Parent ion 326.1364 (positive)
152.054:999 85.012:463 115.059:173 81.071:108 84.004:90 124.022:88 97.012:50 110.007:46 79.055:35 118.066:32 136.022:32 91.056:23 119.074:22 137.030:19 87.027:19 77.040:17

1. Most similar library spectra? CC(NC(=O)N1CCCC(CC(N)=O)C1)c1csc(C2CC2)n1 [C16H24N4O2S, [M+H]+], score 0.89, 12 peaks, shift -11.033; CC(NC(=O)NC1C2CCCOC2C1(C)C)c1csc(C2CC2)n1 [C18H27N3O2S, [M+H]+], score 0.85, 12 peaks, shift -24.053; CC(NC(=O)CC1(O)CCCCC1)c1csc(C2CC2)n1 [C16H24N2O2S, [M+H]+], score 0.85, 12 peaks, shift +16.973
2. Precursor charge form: [M+H]+
3. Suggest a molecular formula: C15H23N3OS2
4. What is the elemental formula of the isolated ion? C15H24N3OS2+
5. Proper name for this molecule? 1-[1-(2-cyclopropyl-1,3-thiazol-4-yl)ethyl]-3-[(2-methylthiolan-2-yl)methyl]urea
6. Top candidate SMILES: CC(NC(=O)NCC1(C)CCCS1)c1csc(C2CC2)n1
7. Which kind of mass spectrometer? Bruker timsTOF Pro 2
8. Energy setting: 60 eV
9. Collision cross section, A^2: 178.8
